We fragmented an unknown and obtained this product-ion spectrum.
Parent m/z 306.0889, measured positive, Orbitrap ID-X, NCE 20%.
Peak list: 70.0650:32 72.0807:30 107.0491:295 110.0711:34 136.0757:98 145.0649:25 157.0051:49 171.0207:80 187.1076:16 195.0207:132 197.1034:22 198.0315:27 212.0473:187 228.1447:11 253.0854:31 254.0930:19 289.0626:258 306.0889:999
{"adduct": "[M+H]+", "formula": "C16H16ClNO3", "smiles": "Oc1c(O)cc2c(c1Cl)CCNCC2c1ccc(O)cc1", "name": "fenoldopam"}
